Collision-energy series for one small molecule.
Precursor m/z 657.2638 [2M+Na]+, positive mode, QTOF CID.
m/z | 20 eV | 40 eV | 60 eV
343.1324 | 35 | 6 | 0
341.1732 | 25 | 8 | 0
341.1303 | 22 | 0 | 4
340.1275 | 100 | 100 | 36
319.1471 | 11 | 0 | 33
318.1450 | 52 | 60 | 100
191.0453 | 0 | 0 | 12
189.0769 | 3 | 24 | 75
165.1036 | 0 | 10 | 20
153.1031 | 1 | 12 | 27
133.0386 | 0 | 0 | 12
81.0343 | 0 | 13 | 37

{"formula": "C16H19N3O4", "smiles": "CC1CCN(C(=O)COc2ccc3oc(C(N)=O)nc3c2)CC1", "name": "5-[2-(4-methylpiperidin-1-yl)-2-oxoethoxy]-1,3-benzoxazole-2-carboxamide"}
